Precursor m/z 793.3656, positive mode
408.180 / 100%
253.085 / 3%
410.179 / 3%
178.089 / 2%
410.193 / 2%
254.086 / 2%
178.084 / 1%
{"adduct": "[2M+Na]+", "formula": "C22H27NO5", "rdbe": "10", "groups": "carboxylic acid, amide, benzene ring, furan", "smiles": "C(=O)(c1ccc(-c2cccc(C(C)C)c2)o1)N(CCC(=O)O)C1CCOCC1", "instrument": "Bruker timsTOF Pro 2", "collision_energy": "40 eV", "ccs": "280.5"}
